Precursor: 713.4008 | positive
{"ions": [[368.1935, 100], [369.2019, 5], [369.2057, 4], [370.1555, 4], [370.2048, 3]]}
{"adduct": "[2M+Na]+", "formula": "C19H27N3O3", "instrument": "Bruker timsTOF Pro 2", "collision_energy": "40 eV", "ccs": "268.4"}
